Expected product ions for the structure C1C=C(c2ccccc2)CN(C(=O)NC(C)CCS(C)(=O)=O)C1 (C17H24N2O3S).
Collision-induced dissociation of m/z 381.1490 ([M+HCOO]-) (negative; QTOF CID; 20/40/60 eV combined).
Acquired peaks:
78.986 : 0.07 "CH3O2S-" | 158.098 : 0.54 "C11H12N-" | 176.039 : 0.22 "C6H10NO3S-" | 335.144 : 1.00 "C17H23N2O3S-"
